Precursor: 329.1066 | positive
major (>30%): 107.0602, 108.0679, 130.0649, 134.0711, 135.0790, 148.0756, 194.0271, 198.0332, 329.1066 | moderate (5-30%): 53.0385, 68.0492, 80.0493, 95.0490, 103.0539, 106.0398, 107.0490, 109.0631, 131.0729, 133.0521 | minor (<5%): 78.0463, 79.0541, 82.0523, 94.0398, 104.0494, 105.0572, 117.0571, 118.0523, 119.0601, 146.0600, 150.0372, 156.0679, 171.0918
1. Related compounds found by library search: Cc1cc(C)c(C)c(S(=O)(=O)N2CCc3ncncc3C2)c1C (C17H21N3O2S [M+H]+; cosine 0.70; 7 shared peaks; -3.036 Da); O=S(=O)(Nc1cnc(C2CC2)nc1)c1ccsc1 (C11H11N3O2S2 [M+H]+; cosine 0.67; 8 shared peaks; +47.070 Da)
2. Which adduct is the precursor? [M+H]+
3. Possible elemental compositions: C16H16N4O2S (-0.2 ppm), C16H13F5N2 (-1.7 ppm), C10H19Cl2FN6O (+3.6 ppm); 34 CHNOPSFCl formulas within 5 ppm
4. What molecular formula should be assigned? C16H16N4O2S
5. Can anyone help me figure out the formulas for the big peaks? 198.0332 C7H8N3O2S+, 135.0790 C7H9N3+, 134.0711 C7H8N3+, 108.0679 C6H8N2+, 107.0602 C6H7N2+
6. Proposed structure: Cn1ccc2cccc(S(=O)(=O)Nc3cnc(C4CC4)nc3)c21
7. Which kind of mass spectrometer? Orbitrap ID-X, MSn scans merged into one pseudo-MS2
8. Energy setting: stepped or merged NCE 20/30/40/60
